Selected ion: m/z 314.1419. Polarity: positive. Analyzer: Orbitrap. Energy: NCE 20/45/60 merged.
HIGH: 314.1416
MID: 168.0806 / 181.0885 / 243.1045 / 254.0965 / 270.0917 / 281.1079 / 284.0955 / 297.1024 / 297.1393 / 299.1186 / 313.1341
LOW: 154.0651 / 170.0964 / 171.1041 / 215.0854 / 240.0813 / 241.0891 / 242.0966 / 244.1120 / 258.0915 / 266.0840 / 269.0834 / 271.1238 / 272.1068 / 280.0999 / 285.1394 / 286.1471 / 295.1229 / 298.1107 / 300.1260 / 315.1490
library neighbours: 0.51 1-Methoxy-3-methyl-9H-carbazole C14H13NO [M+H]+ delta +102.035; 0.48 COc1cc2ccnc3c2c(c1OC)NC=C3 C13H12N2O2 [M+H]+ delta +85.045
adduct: [M]+
formula: C21H18N2O
fragments: 313.1341 C21H17N2O+, 299.1186 C20H15N2O+, 297.1393 C21H17N2+, 281.1079 C20H13N2+, 270.0917 C19H12NO+, 254.0965 C19H12N+, 243.1045 C18H13N+, 168.0806 C12H10N+
neutral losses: CH3 (a methyl radical) to 299.1186
rdbe: 14
smiles: c1cccc2c1C(=Cc1ccc(N(C)C)c3ccccc13)C(=O)N2
name: MAZ51
